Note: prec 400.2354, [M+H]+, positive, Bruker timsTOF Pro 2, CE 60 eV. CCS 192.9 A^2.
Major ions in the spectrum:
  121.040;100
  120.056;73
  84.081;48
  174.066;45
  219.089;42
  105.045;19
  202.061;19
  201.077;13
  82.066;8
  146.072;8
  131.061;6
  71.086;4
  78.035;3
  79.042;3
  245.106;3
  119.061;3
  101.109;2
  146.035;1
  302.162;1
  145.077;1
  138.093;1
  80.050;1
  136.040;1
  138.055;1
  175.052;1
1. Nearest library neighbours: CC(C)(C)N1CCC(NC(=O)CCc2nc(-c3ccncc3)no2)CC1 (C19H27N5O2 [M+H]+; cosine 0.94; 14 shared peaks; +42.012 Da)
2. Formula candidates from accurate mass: C21H29N5O3 (+2.7 ppm), C19H26FN9 (-3.5 ppm), C19H39Cl2NO3 (-6.5 ppm); 53 CHNOPSFCl formulas within 10 ppm
3. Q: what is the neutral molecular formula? C21H29N5O3
4. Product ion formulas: 219.089 C10H11N4O2+, 202.061 C10H8N3O2+, 201.077 C10H9N4O+, 174.066 C9H8N3O+, 120.056 C6H6N3+, 105.045 C6H5N2+, 84.081 C5H10N+, 82.066 C5H8N+
5. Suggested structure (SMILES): N1(C(=O)C(CC)CC)CCC(NC(=O)CCc2nc(-c3ccncc3)no2)CC1
